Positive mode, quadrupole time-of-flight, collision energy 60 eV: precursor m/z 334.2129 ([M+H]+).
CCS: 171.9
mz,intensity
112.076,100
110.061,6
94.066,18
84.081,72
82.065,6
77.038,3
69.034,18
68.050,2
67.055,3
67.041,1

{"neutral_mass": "333.2052", "precursor_ion": "C18H28N3O3+", "formula": "C18H27N3O3", "name": "1-cyclopropanecarbonyl-N-[2-(dimethylamino)-2-(furan-2-yl)ethyl]piperidine-4-carboxamide", "smiles": "CN(C)C(CNC(=O)C1CCN(C(=O)C2CC2)CC1)c1ccco1"}
